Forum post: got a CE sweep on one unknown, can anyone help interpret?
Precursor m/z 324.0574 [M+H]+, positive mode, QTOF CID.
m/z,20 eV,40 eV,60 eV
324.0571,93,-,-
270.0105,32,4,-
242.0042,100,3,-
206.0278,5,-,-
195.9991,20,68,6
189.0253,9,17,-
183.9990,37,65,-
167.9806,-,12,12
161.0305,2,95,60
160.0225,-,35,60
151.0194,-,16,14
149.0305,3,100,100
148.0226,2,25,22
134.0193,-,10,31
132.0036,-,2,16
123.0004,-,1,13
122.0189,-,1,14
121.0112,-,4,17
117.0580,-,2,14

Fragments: 270.0105 C10H9ClN3O2S+; 117.0580 C8H7N+
Formula: C14H14ClN3O2S
Smiles: O=C(COCC1CC1)Nc1cccc(-c2nnsc2Cl)c1
